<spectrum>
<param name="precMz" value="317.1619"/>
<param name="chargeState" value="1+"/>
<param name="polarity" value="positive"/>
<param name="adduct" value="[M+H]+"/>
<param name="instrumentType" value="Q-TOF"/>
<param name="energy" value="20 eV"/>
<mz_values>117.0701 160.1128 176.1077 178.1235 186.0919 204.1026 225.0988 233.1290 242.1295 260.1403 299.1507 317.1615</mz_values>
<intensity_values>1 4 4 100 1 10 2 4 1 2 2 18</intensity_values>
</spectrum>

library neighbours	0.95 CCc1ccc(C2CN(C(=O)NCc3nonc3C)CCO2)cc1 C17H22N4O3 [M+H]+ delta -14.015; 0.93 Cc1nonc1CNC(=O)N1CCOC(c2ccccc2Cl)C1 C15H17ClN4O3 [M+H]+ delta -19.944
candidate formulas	C11H23F3N4OS (+0.5 ppm), C16H20N4O3 (+3.4 ppm), C11H18F2N8O (-8.0 ppm), C13H21F5N2O (-8.8 ppm), C9H25FN6OS2 (+9.8 ppm); 35 CHNOPSFCl formulas within 10 ppm
formula	C16H20N4O3
fragments	233.1290 C13H17N2O2+; 204.1026 C12H14NO2+; 178.1235 C11H16NO+
smiles	Cc1ccccc1C1CN(C(=O)NCc2nonc2C)CCO1
